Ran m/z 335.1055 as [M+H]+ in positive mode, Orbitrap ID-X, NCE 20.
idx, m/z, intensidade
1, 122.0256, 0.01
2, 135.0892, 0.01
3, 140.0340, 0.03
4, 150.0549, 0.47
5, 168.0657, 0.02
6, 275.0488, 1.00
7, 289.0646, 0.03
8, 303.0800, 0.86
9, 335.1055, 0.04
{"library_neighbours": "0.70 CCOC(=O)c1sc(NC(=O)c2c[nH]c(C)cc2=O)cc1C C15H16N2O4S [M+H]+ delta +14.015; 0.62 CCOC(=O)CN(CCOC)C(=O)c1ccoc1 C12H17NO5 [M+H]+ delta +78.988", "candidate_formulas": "C19H15ClN4 (-0.9 ppm), C16H18N2O4S (-1.5 ppm), C14H12F2N6O2 (-2.3 ppm); 44 CHNOPSFCl formulas within 5 ppm", "formula": "C16H18N2O4S", "neutral_losses": "CH4O (methanol) to 303.0800", "smiles": "CCOc1ncccc1C(=O)Nc1sc(C)c(C)c1C(=O)OC"}
